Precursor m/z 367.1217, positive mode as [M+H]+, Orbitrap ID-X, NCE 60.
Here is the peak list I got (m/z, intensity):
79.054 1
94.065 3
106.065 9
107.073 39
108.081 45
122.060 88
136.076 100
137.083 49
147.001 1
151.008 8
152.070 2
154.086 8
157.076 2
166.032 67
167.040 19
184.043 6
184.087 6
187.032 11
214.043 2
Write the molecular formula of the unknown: C19H18N4O2S. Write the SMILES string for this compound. COc1ccnc(C[S+]([O-])c2nc3ccc(-n4cccc4)cc3[nH]2)c1C.
